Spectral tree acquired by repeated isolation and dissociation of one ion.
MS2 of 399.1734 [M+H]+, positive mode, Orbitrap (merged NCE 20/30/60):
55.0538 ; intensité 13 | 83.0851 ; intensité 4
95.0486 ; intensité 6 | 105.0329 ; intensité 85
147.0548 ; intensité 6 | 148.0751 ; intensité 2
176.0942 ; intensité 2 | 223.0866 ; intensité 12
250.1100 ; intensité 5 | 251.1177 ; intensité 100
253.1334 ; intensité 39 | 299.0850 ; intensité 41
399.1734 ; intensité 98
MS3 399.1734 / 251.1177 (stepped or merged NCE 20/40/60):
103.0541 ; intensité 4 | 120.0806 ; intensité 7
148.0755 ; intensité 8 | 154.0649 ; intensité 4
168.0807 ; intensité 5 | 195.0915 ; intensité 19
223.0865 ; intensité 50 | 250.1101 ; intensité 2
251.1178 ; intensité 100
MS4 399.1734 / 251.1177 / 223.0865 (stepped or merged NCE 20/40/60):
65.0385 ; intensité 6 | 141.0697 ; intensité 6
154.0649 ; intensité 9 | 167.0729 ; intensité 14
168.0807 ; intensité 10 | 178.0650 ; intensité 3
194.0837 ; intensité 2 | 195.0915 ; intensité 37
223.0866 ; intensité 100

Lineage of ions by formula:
C22H27N2O3S+, minus C6H12O2S gives C16H15N2O+, minus C2H4 gives C14H11N2O+
Formula	C22H26N2O3S
Smiles	O=C(c1ccccc1)N1CCCc2ccc(NS(=O)(=O)C3CCCCC3)cc21
